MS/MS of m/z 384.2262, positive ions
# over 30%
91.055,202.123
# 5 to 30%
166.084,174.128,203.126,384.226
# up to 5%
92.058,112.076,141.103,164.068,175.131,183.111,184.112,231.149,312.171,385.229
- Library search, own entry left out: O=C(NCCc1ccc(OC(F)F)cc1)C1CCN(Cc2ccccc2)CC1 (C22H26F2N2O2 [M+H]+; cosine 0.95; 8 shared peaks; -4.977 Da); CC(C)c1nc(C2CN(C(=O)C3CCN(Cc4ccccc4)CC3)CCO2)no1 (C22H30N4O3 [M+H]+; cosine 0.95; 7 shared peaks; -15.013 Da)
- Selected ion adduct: [M+H]+
- Candidate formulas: C20H28F3N3O (+1.2 ppm), C16H30N7O2P (-2.4 ppm), C17H29N5O5 (+5.4 ppm), C18H30FN5OS (+8.9 ppm), C12H30FN9O2S (-9.9 ppm); 47 CHNOPSFCl formulas within 10 ppm
- Give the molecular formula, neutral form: C20H28F3N3O
- What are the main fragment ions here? 202.123 C13H16NO+; 174.128 C12H16N+; 91.055 C7H7+
- List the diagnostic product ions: 91.055 = benzyl/tropylium
- Connectivity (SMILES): O=C(NCC1CCN(CC(F)(F)F)C1)C1CCN(Cc2ccccc2)CC1
- Which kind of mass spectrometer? Bruker timsTOF Pro 2
- Collision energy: 40 eV
- Collision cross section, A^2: 190.2
